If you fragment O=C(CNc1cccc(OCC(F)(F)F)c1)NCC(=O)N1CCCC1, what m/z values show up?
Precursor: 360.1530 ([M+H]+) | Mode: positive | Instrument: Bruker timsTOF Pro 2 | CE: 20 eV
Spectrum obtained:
mass=129.1029 | height=100
mass=360.1534 | height=20
mass=72.0811 | height=19
mass=204.0638 | height=10
mass=289.0792 | height=4
mass=261.0850 | height=3
mass=169.0976 | height=3
mass=141.1029 | height=2
CCS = 177.6
